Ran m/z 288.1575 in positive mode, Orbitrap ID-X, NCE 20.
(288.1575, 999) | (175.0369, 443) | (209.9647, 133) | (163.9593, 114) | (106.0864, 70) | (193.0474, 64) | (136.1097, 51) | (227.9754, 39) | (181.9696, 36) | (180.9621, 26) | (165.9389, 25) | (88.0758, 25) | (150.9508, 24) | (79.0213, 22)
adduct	[M+Na]+
neutral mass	265.1678
formula	C15H23NO3
smiles	CC1CCC(NC(=O)C2CC=CCC2C(=O)O)CC1
